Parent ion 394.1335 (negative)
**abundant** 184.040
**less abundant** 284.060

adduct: [M-H]-
formula: C22H22ClN3O2
fragments: 184.040 C11H6NO2-
smiles: O=C(Cc1cc2ccccc2c(=O)[nH]1)N1CCCN(c2ccccc2Cl)CC1
instrument: Bruker timsTOF Pro 2
collision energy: 40 eV
ccs: 216.2
